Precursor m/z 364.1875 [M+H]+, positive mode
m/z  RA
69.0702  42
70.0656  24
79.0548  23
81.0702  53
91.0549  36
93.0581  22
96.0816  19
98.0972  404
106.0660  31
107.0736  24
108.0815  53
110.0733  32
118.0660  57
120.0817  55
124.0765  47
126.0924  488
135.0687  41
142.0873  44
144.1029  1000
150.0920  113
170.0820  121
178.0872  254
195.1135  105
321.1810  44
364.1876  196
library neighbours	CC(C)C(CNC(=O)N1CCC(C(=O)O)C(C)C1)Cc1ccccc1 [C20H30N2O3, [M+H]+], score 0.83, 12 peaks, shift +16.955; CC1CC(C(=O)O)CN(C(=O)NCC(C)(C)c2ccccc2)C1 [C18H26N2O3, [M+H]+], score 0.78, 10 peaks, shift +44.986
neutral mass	363.1794
formula	C18H25N3O5
fragments	178.0872 C10H12NO2+; 170.0820 C8H12NO3+; 144.1029 C7H14NO2+; 126.0924 C7H12NO+; 98.0972 C6H12N+
groups	carboxylic acid, amide, methoxy, urea, benzene ring, piperidine
smiles	COCC(=O)Nc1cccc(CNC(=O)N2CCC(C(=O)O)C(C)C2)c1
name	1-({[3-(2-methoxyacetamido)phenyl]methyl}carbamoyl)-3-methylpiperidine-4-carboxylic acid
instrument	Bruker timsTOF Pro 2
collision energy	stepped 20/40/60 eV
ccs	183.1
